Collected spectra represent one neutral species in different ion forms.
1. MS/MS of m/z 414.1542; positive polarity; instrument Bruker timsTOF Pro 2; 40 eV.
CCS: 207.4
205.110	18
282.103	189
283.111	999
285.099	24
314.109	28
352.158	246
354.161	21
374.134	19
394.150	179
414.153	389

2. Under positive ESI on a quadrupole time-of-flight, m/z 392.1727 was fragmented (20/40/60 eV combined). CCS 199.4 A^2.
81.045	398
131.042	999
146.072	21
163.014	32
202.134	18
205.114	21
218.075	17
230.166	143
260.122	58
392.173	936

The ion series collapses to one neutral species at 391.1650 from 414.1542 as [M+Na]+, 391.1654 from 392.1727 as [M+H]+.
- Write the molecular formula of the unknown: C19H23F2N5S
- Dominant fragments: from the [M+H]+ precursor, 260.122 C14H18N3S+; 230.166 C14H20N3+; 163.014 C5H5F2N2S+; 131.042 C5H5F2N2+; 81.045 C4H5N2+
- Any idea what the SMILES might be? CCn1c(SCc2nccn2C(F)F)nnc1-c1ccc(C(C)(C)C)cc1
